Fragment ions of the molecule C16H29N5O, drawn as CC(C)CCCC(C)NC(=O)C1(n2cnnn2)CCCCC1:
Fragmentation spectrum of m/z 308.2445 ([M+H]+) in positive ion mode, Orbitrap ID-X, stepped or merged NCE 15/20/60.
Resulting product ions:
238.2165 <1.00> [C15H28NO+]
230.1288 <0.22>
144.0442 <0.14>
83.0852 <0.10> [C6H11+]
81.0695 <0.12> [C6H9+]
71.0853 <0.16> [C5H11+]
57.0697 <0.18> [C4H9+]
55.0540 <0.11> [C4H7+]
